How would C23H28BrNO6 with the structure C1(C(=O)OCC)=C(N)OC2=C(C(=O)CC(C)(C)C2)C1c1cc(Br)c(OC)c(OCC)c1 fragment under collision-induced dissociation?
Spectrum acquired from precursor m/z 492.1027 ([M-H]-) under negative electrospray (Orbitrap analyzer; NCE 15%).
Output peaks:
strong (>30%): 112.039 139.075
medium (5-30%): 65.998
